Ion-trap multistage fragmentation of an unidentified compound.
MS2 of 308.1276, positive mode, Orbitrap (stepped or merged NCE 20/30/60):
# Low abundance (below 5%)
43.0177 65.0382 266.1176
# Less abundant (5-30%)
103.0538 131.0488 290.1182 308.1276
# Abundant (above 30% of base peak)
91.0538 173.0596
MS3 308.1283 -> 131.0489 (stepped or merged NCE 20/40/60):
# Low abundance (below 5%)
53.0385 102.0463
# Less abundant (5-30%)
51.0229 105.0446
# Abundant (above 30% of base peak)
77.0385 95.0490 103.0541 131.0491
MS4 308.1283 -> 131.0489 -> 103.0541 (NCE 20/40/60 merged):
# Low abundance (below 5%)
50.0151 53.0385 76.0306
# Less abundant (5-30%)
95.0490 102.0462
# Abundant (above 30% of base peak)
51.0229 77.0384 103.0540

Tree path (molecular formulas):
C19H18NO3+ -(C10H11NO2)-> C9H7O+ -(CO)-> C8H7+
Selected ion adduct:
[M+H]+
Chemical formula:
C19H17NO3
Output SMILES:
CC(=O)C1=C(O)C(=O)N(Cc2ccccc2)C1c1ccccc1
